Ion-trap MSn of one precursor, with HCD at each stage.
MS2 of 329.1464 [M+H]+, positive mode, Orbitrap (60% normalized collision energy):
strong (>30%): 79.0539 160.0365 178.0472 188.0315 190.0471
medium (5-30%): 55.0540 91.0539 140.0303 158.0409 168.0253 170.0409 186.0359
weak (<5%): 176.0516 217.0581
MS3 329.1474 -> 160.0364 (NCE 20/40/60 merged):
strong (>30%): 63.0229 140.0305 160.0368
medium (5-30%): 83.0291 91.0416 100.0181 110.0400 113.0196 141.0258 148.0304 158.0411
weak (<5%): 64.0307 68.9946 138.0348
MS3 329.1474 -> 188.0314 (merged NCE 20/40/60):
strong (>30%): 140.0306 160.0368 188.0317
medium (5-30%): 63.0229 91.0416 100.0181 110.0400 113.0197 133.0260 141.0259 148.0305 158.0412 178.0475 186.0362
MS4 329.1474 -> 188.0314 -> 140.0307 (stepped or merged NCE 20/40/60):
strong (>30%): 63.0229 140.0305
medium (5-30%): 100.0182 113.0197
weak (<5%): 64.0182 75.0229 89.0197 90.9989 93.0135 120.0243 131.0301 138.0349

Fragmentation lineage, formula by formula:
C16H20F3N2O2+ -(C9H15NO2)-> C7H5F3N+
C16H20F3N2O2+ -(C8H15NO)-> C8H5F3NO+ -(CHFO)-> C7H4F2N+
1. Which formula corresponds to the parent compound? C16H19F3N2O2
2. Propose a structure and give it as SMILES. Cc1nc(C(F)(F)F)ccc1C(=O)N1CCC(O)C12CCCC2
